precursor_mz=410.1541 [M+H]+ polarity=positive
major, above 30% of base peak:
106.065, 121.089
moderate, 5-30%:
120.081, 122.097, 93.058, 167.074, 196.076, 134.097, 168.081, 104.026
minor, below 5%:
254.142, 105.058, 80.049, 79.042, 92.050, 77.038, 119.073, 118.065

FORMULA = C22H23N3O3S
PRECURSOR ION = C22H24N3O3S+
SMILES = c1cc(S(=O)(=O)Nc2ccccc2)ccc1C(=O)NCC(C)(C)c1ccncc1
INSTRUMENT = Bruker timsTOF Pro 2
COLLISION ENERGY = 60 eV
CCS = 206.2
